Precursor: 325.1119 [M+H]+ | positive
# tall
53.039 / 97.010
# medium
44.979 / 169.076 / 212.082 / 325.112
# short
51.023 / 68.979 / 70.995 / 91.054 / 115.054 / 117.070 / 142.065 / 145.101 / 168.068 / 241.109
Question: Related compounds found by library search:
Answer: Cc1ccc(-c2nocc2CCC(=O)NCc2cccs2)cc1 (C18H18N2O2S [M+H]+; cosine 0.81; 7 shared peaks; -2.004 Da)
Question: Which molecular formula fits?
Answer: C17H16N4OS
Question: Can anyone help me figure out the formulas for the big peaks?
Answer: 212.082 C12H10N3O+, 169.076 C11H9N2+, 168.068 C11H8N2+, 97.010 C5H5S+
Question: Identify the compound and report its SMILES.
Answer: O=C(NCc1cccs1)NCc1cccnc1-c1cccnc1
Question: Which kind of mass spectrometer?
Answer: Orbitrap ID-X, MSn scans merged into one pseudo-MS2
Question: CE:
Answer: NCE 20/30/40/60 merged
